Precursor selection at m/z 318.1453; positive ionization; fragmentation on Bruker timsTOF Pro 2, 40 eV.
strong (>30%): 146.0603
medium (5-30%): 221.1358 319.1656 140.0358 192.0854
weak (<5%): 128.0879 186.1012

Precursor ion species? [M+H]+
Candidate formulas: C16H19N3O4 (+1.5 ppm), C17H15N7 (-2.7 ppm), C10H21F2N3O6 (-5.7 ppm), C9H24FN5O2S2 (+7.8 ppm), C10H24ClN3O6 (+8.4 ppm); 42 CHNOPSFCl formulas within 10 ppm
What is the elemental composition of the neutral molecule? C16H19N3O4
Count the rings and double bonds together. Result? 9
Suggested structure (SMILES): CN1C(=O)COC(C(=O)N2CCOC3CC32)C1c1cccnc1
